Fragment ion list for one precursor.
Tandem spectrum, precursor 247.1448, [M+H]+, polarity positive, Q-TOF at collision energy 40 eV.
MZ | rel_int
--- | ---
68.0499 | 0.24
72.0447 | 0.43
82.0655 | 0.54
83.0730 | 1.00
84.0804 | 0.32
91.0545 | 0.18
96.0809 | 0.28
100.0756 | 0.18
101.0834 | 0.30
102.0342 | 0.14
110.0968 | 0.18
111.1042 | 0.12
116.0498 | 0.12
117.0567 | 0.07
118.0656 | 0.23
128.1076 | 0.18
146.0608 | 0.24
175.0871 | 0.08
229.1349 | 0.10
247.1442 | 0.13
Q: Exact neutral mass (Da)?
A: 246.1368
Q: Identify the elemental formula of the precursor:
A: C14H19N2O2+
Q: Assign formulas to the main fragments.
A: 146.0608 C9H8NO+, 101.0834 C5H11NO+, 96.0809 C6H10N+, 84.0804 C5H10N+, 83.0730 C5H9N+, 82.0655 C5H8N+, 72.0447 C3H6NO+, 68.0499 C4H6N+
Q: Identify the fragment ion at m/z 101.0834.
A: C5H11NO+
Q: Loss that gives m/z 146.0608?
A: C5H11NO
Q: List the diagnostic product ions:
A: 84.0804 = tetrahydropyridinium (piperidine type)
Q: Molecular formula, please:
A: C14H18N2O2
Q: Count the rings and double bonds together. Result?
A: 7
Q: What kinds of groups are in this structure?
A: alcohol; tertiary amine; nitrile; benzene ring; piperidine
Q: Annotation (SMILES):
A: N#Cc1cccc(OCCN2CCC(O)CC2)c1
